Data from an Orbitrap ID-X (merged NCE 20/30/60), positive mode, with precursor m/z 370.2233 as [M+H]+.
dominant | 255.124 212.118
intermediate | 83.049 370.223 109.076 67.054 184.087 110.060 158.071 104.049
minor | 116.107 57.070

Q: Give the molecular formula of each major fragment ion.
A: 255.124 C14H15N4O+, 212.118 C13H14N3+, 184.087 C11H10N3+, 158.071 C9H8N3+, 110.060 C6H8NO+, 109.076 C6H9N2+, 83.049 C5H7O+, 67.054 C5H7+
Q: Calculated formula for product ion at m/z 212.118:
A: C13H14N3+
Q: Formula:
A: C20H27N5O2
Q: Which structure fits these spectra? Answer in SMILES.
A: CN(C(=O)N1CCC(c2nc(-c3ccccc3)n[nH]2)CC1)C1CCOCC1
